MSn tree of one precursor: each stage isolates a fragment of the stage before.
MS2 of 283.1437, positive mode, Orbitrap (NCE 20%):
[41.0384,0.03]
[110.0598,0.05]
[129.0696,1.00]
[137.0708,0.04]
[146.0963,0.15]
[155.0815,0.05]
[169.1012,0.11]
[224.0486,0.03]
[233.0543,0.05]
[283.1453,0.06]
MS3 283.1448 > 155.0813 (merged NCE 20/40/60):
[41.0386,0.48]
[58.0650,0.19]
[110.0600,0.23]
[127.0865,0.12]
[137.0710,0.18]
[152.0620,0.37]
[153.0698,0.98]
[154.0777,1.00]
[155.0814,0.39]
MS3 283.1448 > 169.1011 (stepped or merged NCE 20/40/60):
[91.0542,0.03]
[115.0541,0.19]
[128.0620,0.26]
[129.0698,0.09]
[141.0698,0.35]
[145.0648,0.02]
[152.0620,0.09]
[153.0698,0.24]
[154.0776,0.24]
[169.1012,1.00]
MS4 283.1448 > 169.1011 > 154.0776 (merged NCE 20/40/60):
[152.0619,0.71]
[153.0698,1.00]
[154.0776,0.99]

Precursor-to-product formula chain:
C17H19N2O2+ -(C10H8)-> C7H11N2O2+
What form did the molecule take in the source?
[M+H]+
What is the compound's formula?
C17H18N2O2
Translate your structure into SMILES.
O=C(NC1C2Cc3ccccc3C21)C1CC(C2CC2)=NO1
